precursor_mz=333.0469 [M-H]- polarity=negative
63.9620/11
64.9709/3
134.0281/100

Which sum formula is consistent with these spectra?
C13H16ClFN2O3S
What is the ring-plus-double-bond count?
6
SMILES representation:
c1(F)cccc(Cl)c1CCNC(=O)N1CCS(=O)(=O)CC1
Putative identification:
N-[2-(2-chloro-6-fluorophenyl)ethyl]-1,1-dioxo-1lambda6-thiomorpholine-4-carboxamide
Instrument:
Bruker timsTOF Pro 2
CE:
stepped 20/40/60 eV
Collision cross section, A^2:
168.3
